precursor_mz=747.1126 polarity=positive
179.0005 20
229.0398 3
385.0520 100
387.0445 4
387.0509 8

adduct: [2M+Na]+
formula: C14H14N6O2S2
fragments: 179.0005 C4H4N4NaOS+
rdbe: 11
smiles: N(C(=O)CSCc1nc2sc3c(c2c(=O)[nH]1)CCC3)c1nnc[nH]1
instrument: Bruker timsTOF Pro 2
collision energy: 20/40/60 eV combined
ccs: 248.4
